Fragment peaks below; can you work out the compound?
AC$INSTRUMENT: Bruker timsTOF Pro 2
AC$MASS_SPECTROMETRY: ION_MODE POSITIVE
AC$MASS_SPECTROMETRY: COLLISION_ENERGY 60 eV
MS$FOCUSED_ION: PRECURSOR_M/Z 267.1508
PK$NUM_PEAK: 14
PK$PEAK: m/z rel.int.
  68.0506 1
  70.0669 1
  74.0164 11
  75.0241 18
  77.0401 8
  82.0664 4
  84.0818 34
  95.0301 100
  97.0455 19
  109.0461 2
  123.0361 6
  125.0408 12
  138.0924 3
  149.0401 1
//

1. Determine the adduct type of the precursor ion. [M+H]+
2. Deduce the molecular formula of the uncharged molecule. C14H19FN2O2
3. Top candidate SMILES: NCC1CCCN1C(=O)CCOc1ccc(F)cc1
